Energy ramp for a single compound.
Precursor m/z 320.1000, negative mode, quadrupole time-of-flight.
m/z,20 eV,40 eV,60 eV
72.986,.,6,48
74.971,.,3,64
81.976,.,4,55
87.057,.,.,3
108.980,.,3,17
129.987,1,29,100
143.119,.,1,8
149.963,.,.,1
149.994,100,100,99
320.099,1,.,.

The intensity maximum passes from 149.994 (C3H2F2N3S-) at low energy to 129.987 (C3HFN3S-) at high energy.
Which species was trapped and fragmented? [M-H]-. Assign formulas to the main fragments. 149.994 C3H2F2N3S-, 129.987 C3HFN3S-. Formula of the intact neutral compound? C11H17F2N5O2S. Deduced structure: CC(NC(=O)Nc1nnc(C(F)F)s1)C(=O)NC(C)(C)C.
